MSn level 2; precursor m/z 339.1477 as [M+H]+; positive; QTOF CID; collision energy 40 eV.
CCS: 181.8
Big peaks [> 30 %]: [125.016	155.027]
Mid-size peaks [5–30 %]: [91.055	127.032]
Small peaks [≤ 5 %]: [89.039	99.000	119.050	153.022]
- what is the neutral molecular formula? C17H23ClN2O3
- SMILES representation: COc1ccc(Cl)cc1CN1CCN(C(=O)C2CCCO2)CC1
- Which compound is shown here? 1-[(5-chloro-2-methoxyphenyl)methyl]-4-(oxolane-2-carbonyl)piperazine
